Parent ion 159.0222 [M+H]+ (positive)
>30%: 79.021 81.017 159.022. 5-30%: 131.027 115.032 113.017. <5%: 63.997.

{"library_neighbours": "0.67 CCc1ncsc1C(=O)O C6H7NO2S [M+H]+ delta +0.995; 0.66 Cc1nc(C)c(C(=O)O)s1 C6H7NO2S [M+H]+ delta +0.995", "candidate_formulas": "C5H6N2O2S (-0.5 ppm), C4H8ClFO3 (+2.0 ppm), C3H8FO4P (+3.2 ppm)", "formula": "C5H6N2O2S", "precursor_ion": "C5H7N2O2S+", "fragments": "131.027 C4H7N2OS+, 115.032 C4H7N2S+, 113.017 C4H5N2S+", "rdbe": "4", "instrument": "Orbitrap ID-X", "collision_energy": "20% (normalized)"}
